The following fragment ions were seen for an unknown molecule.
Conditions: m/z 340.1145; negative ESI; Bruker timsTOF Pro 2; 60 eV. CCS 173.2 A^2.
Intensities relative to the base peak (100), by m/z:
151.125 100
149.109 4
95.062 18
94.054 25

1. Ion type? [M-H]-
2. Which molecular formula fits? C15H20FN3O3S
3. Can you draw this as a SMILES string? c1(NS(=O)(=O)c2c(C)nn(CC(C)C)c2C)c(O)cccc1F
